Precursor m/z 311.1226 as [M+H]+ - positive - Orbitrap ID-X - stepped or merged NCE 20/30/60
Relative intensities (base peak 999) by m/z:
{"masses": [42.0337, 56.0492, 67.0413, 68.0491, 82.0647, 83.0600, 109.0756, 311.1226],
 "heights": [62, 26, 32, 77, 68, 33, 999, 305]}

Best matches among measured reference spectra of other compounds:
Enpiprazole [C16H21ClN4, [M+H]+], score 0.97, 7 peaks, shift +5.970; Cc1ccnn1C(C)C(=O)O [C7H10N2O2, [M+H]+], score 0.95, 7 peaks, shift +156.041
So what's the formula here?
C13H13F3N6
Structural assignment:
Cn1cc(CCNc2nccn3nc(C(F)(F)F)cc23)cn1
